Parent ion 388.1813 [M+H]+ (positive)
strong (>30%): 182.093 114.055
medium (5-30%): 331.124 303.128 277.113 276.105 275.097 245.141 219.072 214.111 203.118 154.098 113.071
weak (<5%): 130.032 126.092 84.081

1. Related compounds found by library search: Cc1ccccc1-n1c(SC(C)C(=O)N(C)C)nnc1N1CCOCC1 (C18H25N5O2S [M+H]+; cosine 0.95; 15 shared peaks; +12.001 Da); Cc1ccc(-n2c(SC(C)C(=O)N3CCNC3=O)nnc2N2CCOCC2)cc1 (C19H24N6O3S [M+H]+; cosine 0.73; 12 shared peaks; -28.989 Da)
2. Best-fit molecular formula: C19H25N5O2S
3. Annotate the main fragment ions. 331.124 C16H19N4O2S+; 303.128 C15H19N4OS+; 277.113 C13H17N4OS+; 275.097 C13H15N4OS+; 214.111 C8H16N5S+
4. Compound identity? N-cyclopropyl-2-{[4-(2-methylphenyl)-5-(morpholin-4-yl)-4H-1,2,4-triazol-3-yl]sulfanyl}propanamide
5. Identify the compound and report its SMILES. Cc1ccccc1-n1c(SC(C)C(=O)NC2CC2)nnc1N1CCOCC1
6. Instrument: Bruker timsTOF Pro 2
7. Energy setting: 40 eV
8. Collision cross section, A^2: 197.0
